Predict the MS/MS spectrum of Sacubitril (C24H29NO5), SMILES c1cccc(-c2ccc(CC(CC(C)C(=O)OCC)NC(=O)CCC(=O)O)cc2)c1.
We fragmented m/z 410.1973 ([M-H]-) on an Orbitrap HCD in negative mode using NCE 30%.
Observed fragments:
55.0185 [35] (C3H3O-) | 96.0452 [26] (C5H6NO-) | 98.0244 [437] (C4H4NO2-) | 99.0084 [999] (C4H3O3-) | 116.0350 [33] (C4H6NO3-) | 167.0862 [575] (C13H11-) | 264.1385 [47] (C18H18NO-) | 392.1856 [32] (C24H26NO4-)
